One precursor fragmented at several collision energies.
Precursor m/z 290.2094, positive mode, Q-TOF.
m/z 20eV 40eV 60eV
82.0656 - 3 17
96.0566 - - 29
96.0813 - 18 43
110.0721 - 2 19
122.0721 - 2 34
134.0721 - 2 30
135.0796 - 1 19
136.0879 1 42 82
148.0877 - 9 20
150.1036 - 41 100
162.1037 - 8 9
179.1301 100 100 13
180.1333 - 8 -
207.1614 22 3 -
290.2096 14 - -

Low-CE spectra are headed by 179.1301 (C9H15N4+); high-CE spectra are headed by 150.1036 (C8H12N3+).
- The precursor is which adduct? [M+H]+
- Fragment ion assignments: 207.1614 C11H19N4+; 179.1301 C9H15N4+; 150.1036 C8H12N3+; 148.0877 C8H10N3+; 136.0879 C7H10N3+; 135.0796 C7H9N3+; 134.0721 C7H8N3+; 122.0721 C6H8N3+
- Molecular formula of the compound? C14H23N7
- Proposed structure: CCCn1ncnc1CN1CCCCC1c1n[nH]c(C)n1
